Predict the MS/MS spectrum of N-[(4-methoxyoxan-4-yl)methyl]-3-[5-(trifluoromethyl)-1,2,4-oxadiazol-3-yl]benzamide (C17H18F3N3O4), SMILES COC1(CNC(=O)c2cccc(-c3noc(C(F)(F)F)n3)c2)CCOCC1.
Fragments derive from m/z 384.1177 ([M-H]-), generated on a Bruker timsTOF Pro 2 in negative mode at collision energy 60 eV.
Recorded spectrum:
Major (30-100%) | 136.9958 [C3F3N2O-]
Moderate (5-30%) | 107.0448, 86.9990
